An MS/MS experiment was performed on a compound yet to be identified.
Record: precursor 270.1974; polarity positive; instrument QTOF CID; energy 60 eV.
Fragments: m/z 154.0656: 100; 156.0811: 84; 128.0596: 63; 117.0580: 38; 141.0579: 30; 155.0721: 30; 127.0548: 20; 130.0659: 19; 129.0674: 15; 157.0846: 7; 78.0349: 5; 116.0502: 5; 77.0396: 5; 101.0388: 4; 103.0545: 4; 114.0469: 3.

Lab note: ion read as [M+H]+, so M = 270.1974 - 1.0073 = 269.1901 Da.
At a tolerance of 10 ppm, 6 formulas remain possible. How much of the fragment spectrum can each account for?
C14H24FN3O -0.8 ppm, 3%
C17H23N3 +3.4 ppm, 73%
C7H21F2N9 +4.9 ppm, 48%
C11H25F2N3O2 -5.1 ppm, 2%
C14H27N3S -9.1 ppm, 2%
Since C17H23N3 explains more fragment intensity than any rival, it was chosen (+3.4 ppm, RDBE 8).
Explained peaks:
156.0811 C11H10N+, loss of C6H14N2
154.0656 C11H8N+, loss of C6H16N2
141.0579 C10H7N+, loss of C7H17N2
130.0659 C9H8N+, loss of C8H16N2
127.0548 C10H7+, loss of C7H17N3
In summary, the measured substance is Cc1cc(CN2CC(C)C(CN)C2)cc2cccnc12, of composition C17H23N3.
